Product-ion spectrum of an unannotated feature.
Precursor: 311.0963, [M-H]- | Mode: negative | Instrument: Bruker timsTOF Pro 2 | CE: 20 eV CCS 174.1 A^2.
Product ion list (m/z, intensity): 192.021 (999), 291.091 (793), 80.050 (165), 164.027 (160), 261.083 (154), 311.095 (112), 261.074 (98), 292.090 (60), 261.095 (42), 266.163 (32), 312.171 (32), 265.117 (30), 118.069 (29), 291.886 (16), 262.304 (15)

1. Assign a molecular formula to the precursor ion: C15H17ClFN2O2-
2. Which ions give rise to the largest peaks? 291.091 C15H16ClN2O2-; 164.027 C9H7ClN-; 80.050 C5H6N-
3. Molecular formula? C15H18ClFN2O2
4. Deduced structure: O=C(NC1CC1c1ccc(Cl)cc1)N1CCC(F)(CO)C1
